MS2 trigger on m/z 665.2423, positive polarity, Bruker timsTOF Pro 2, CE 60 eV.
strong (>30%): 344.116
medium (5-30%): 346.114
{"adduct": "[2M+Na]+", "neutral_mass": "321.1259", "formula": "C14H19N5O2S", "rdbe": "8"}
